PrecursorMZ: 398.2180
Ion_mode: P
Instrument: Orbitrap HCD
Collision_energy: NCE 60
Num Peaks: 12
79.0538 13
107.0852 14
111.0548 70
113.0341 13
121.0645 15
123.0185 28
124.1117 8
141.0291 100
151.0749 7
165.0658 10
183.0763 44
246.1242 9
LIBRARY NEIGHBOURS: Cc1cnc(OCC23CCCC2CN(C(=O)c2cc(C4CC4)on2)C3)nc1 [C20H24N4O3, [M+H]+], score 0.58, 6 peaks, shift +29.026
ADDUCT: [M+H]+
NEUTRAL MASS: 397.2114
FORMULA: C21H27N5O3
FRAGMENTS: 165.0658 C8H9N2O2+, 151.0749 C9H11O2+, 124.1117 C8H14N+, 123.0185 C5H3N2O2+, 121.0645 C8H9O+, 111.0548 C5H7N2O+, 107.0852 C8H11+, 79.0538 C6H7+
SMILES: Cc1cnc(OCC23CCCC2CN(C(=O)c2ccc(=O)n(C(C)C)n2)C3)nc1
